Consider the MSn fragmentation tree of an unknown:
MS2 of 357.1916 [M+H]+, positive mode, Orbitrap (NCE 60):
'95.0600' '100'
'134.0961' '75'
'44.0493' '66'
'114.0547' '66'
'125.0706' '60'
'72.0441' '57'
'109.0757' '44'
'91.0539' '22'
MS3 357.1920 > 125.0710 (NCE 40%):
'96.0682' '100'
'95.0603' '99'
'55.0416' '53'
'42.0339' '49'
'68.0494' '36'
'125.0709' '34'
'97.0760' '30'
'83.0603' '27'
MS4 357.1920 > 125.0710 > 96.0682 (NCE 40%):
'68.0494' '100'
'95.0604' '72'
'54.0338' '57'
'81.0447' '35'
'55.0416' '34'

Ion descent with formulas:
C19H25N4O3+ -(C13H16N2O2)-> C6H9N2O+ -(CHO)-> C5H8N2+
{"formula": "C19H24N4O3", "smiles": "CCc1cc(NC(=O)C2OCC(=O)N(C)C2c2cnn(C)c2)ccc1C"}
